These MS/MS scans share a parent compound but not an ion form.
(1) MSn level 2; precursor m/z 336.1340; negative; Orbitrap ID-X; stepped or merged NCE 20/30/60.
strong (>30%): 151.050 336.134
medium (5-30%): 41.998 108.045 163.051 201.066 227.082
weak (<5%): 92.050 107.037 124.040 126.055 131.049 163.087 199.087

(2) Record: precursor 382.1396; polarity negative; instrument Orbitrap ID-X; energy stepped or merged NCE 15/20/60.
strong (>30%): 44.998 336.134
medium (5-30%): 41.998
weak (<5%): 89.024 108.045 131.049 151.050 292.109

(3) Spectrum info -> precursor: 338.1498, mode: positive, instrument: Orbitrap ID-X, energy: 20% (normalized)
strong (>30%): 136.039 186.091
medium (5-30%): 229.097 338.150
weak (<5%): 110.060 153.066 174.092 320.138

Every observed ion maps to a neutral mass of 337.1413 from 336.1340 as [M-H]-, 337.1414 from 382.1396 as [M+HCOO]-, 337.1425 from 338.1498 as [M+H]+.
formula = C19H19N3O3
fragments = from the [M+HCOO]- precursor, 336.134 C19H18N3O3-, 292.109 C17H14N3O2-, 41.998 CNO-
smiles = Cc1ccc(-c2nc(CCNC(=O)c3ccc(=O)n(C)c3)co2)cc1
